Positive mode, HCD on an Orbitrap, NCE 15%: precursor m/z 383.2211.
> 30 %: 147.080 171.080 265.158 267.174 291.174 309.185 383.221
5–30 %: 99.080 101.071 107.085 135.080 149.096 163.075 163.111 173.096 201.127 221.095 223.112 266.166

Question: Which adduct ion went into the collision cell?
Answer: [M+H-H2O]+
Question: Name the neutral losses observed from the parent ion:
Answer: C3H6O2 (C3H6O2 (methyl acetate or propionic acid)) to 309.185
Question: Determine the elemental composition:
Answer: C24H32O5
Question: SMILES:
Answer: CCC(=O)OC1(C(C)=O)CCC2C3CCC4=CC(=O)C=CC4(C)C3C(O)CC21C
Question: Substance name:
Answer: deprodone propionate
